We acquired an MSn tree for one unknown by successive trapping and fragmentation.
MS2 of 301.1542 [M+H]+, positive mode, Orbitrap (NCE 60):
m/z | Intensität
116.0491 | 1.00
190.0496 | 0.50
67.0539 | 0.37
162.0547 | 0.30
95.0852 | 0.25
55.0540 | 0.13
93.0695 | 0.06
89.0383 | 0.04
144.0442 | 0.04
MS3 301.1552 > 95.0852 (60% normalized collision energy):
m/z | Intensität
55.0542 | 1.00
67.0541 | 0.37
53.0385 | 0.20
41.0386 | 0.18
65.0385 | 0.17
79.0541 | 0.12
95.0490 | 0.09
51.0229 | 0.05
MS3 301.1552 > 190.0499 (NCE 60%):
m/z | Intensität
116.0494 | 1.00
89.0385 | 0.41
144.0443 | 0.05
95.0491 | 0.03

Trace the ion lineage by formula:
C17H21N2O3+ -(C10H10N2O3)-> C7H11+
C17H21N2O3+ -(C7H13N)-> C10H8NO3+
Q: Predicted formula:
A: C17H20N2O3
Q: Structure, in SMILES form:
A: O=C(NC1CCC(CO)CC1)c1coc(-c2ccccc2)n1
